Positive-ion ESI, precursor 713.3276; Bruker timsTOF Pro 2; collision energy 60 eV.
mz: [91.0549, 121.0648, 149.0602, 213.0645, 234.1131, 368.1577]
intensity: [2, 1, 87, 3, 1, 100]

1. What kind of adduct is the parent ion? [2M+Na]+
2. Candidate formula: C18H23N3O4
3. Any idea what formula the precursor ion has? C36H46N6NaO8+
4. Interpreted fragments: 368.1577 C18H23N3NaO4+; 149.0602 C9H9O2+
5. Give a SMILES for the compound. COc1cc(C(=O)N2CCOCC2c2noc(C(C)C)n2)ccc1C
6. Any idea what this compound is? 4-(3-methoxy-4-methylbenzoyl)-3-[5-(propan-2-yl)-1,2,4-oxadiazol-3-yl]morpholine
